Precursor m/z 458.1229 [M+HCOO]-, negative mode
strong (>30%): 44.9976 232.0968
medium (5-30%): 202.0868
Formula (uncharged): C20H20ClN5O3
Identify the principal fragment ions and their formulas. 44.9976 CHO2-
Inferred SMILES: O=C(NCc1ccc2c(c1)OCO2)C1CCCN(c2nnc3c(Cl)cccn23)C1
Proper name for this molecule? N-[(2H-1,3-BENZODIOXOL-5-YL)METHYL]-1-{8-CHLORO-[1,2,4]TRIAZOLO[4,3-A]PYRIDIN-3-YL}PIPERIDINE-3-CARBOXAMIDE
Instrument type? Orbitrap ID-X
Energy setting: NCE 60%
